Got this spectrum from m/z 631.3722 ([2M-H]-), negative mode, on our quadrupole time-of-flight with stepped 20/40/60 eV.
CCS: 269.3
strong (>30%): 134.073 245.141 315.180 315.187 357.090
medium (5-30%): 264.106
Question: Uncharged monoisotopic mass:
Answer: 316.1899
Question: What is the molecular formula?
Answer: C17H24N4O2
Question: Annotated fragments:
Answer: 245.141 C13H17N4O-; 134.073 C7H8N3-
Question: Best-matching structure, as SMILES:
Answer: CCCC(=O)N1CCCC(C(=O)Nc2cnc(C3CC3)nc2)C1
